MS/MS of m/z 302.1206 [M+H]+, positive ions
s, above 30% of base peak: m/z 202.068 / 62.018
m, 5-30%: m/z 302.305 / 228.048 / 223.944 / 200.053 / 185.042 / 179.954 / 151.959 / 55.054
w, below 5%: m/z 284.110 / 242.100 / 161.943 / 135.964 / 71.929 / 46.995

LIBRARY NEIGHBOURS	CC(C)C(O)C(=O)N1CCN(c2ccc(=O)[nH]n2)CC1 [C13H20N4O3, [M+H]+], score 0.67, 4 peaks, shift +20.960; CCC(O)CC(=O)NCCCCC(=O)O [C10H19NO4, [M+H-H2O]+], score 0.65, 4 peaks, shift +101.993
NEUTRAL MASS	301.1136
CANDIDATE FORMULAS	C17H19NO2S (-1.1 ppm), C14H17F2NO4 (+2.5 ppm), C10H16FN7OS (+4.0 ppm); 18 CHNOPSFCl formulas within 5 ppm
FORMULA	C17H19NO2S
FRAGMENTS	228.048 C13H10NOS+, 202.068 C12H12NS+, 200.053 C12H10NS+, 185.042 C12H9S+, 55.054 C4H7+
INSTRUMENT	Orbitrap ID-X
COLLISION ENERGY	NCE 30
